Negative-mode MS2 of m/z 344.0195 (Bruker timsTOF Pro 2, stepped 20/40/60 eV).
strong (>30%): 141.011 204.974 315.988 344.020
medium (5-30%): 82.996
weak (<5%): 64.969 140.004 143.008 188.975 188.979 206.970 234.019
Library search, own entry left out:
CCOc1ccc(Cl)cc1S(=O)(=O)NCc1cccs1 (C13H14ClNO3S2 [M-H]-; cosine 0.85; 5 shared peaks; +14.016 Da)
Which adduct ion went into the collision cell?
[M-H]-
Candidate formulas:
C8H11F3N5O3PS (-1.3 ppm), C14H16ClNO3S2 (+2.2 ppm), C10H12ClF3N3O3P (+3.1 ppm), C12H5ClFN9O (-6.3 ppm), C7H16ClF3N3O3PS (-6.6 ppm); 114 CHNOPSFCl formulas within 10 ppm
Candidate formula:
C14H16ClNO3S2
Give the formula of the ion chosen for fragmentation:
C14H15ClNO3S2-
What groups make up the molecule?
sulfonamide; benzene ring; thiophene; aryl chloride
Any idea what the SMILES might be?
CCOc1cc(C)c(Cl)cc1S(=O)(=O)NCc1cccs1
